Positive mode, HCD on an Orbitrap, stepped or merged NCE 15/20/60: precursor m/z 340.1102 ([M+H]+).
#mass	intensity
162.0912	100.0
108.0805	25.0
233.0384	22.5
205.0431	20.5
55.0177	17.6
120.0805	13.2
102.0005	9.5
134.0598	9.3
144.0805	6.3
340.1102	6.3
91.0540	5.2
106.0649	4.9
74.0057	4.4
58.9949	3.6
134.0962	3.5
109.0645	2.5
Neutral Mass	339.1041
Precursor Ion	C18H18N3O2S+
Fragments	233.0384 C11H9N2O2S+, 205.0431 C10H9N2OS+, 162.0912 C10H12NO+, 134.0598 C8H8NO+, 120.0805 C8H10N+, 108.0805 C7H10N+, 102.0005 C3H4NOS+, 55.0177 C3H3O+
Formula	C18H17N3O2S
Rdbe	12
Groups	amide, thioether, benzene ring
Smiles	Cc1ccccc1NC(=O)CCSc1nnc(-c2ccccc2)o1
Name	N-(2-methylphenyl)-3-[(5-phenyl-1,3,4-oxadiazol-2-yl)sulfanyl]propanamide
